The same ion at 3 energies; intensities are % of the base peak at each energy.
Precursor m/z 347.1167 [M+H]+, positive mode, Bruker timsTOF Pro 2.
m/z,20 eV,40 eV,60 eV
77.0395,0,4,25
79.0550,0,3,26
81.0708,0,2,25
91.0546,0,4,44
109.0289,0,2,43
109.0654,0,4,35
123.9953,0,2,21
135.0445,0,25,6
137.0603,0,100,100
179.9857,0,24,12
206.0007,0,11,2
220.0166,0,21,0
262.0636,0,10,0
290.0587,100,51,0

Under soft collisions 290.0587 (C15H13ClNO3+) leads; under hard collisions 137.0603 (C8H9O2+) leads.
{"formula": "C18H19ClN2O3", "smiles": "CC(C)c1ccoc1C(=O)Nc1ccc(Cl)c(C(=O)NC2CC2)c1", "name": "N-[4-chloro-3-(cyclopropylcarbamoyl)phenyl]-3-(propan-2-yl)furan-2-carboxamide"}
